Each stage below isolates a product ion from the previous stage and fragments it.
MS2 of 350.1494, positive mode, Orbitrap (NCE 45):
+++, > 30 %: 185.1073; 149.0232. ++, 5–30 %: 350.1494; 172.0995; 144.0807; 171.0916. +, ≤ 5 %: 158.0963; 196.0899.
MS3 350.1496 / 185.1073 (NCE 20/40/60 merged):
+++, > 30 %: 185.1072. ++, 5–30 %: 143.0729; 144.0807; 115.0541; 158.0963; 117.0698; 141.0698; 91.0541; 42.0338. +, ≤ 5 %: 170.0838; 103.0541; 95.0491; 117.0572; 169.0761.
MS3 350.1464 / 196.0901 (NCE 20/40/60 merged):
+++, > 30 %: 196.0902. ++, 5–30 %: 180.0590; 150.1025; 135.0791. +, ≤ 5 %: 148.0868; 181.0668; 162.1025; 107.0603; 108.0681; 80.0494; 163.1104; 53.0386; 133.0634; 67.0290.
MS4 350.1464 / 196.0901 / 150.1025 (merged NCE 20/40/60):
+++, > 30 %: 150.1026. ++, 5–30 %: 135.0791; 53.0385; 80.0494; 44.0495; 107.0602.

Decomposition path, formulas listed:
C20H20N3O3+, minus C8H7NO3 gives C12H13N2+
PRECURSOR_TYPE: [M+H]+. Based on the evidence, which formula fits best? C20H19N3O3. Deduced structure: Cn1nccc1-c1ccc(CCNC(=O)c2ccc3c(c2)OCO3)cc1.
